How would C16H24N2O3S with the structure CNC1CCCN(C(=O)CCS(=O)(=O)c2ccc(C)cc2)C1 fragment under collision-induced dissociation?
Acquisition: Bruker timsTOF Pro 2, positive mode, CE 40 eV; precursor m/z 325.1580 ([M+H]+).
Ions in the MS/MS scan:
84.0811 (53) [C5H10N+], 111.0266 (5) [C6H7S+], 138.0917 (36) [C8H12NO+], 139.0216 (100) [C7H7OS+], 169.1347 (6) [C9H17N2O+], 211.0427 (2) [C10H11O3S+]
CCS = 173.2
